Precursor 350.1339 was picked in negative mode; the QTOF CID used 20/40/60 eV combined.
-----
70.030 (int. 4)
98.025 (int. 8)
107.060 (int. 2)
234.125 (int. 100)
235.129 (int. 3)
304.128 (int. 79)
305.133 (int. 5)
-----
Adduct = [M+HCOO]-
Candidate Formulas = C13H18F3N3O2 (+1.9 ppm), C11H15N9O2 (+2.7 ppm), C11H23N5OS2 (+4.2 ppm), C12H20FN3O5 (-9.8 ppm); 27 CHNOPSFCl formulas within 10 ppm
Formula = C13H18F3N3O2
Fragments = 304.128 C13H17F3N3O2-, 234.125 C12H16N3O2-, 98.025 C4H4NO2-
Neutral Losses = CH2O2 (formic acid from the adduct) to 304.128
Smiles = O=C(NCC(C)(O)C(F)(F)F)c1cnc(C)nc1C(C)C
